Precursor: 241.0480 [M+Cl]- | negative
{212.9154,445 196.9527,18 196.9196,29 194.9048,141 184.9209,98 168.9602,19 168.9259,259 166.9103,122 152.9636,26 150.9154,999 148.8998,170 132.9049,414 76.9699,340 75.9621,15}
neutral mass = 206.0790
formula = C8H14O6
rdbe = 2
instrument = Orbitrap ID-X, MSn scans merged into one pseudo-MS2
collision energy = NCE 15/20/40/60 merged
